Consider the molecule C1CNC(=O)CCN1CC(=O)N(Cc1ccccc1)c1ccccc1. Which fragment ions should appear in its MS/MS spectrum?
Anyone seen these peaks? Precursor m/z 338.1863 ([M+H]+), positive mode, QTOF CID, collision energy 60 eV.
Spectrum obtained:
85.0764 (100, C4H9N2+), 91.0543 (53, C7H7+), 95.0604 (5, C5H7N2+), 98.0605 (48, C5H8NO+), 109.0735 (14)
Collision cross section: 188.2
